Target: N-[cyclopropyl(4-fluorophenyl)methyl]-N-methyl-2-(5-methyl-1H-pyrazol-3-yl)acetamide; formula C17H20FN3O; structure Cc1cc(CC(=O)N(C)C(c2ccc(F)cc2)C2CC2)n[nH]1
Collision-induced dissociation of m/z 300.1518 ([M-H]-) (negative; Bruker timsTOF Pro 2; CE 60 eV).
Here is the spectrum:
Product m/z,norm. int.,assignment
93.0463,100,C5H5N2-
95.0608,17,C5H7N2-
95.0649,4,
121.0401,34,C6H5N2O-
160.0561,4,C10H7FN-
176.0865,7,C11H11FN-
198.0662,4,
Ion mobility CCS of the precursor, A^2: 171.4
